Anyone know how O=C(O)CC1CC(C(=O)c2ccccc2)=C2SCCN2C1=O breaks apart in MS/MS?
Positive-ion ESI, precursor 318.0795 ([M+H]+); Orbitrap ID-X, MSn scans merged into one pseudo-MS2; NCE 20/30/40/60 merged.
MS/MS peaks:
+++ (over 30%): 51.0229 [C4H3+] 77.0384 [C6H5+] 95.0490 105.0334 [C7H5O+] 196.0427 [C9H10NO2S+] 300.0689 [C16H14NO3S+]
++ (5 to 30%): 61.0105 [C2H5S+] 166.0321 [C8H8NOS+] 167.0400 [C8H9NOS+] 168.0478 [C8H10NOS+] 218.0634 [C12H12NOS+] 318.0794 [C16H16NO4S+]
